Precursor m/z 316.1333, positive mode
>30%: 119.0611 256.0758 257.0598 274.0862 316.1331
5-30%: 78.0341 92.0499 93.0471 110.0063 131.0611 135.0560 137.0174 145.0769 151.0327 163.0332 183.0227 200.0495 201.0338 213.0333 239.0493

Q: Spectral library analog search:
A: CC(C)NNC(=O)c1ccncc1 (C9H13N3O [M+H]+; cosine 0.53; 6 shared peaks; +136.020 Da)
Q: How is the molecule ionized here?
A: [M+H]+
Q: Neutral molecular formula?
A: C13H21N3O4S
Q: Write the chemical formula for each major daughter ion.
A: 274.0862 C10H16N3O4S+, 257.0598 C10H13N2O4S+, 119.0611 C7H7N2+
Q: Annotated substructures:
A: sulfonamide, pyridine, morpholine
Q: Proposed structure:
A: CC(C)OCC1CN(c2ncccc2S(N)(=O)=O)CCO1
Q: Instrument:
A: Bruker timsTOF Pro 2
Q: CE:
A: stepped 20/40/60 eV
Q: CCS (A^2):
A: 162.9
